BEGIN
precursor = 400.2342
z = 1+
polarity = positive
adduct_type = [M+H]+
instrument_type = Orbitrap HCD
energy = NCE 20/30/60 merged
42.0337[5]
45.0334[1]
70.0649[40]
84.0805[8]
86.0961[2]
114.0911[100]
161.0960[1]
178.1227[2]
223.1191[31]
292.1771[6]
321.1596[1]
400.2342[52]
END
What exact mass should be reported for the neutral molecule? 399.2270. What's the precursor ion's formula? C21H30N5O3+. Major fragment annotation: 292.1771 C14H22N5O2+; 223.1191 C10H15N4O2+; 114.0911 C6H12NO+; 84.0805 C5H10N+; 70.0649 C4H8N+. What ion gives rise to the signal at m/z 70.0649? C4H8N+. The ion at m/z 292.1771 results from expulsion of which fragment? C7H8O. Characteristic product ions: 70.0649 = pyrrolinium (proline/pyrrolidine immonium). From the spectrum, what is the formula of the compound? C21H29N5O3. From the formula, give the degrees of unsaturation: 10. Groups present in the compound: methoxy; tertiary amine; urea; benzene ring; morpholine; pyrrolidine; pyrazole. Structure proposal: COc1ccc(C2CCCN2C(=O)Nc2cnn(CCN3CCOCC3)c2)cc1.
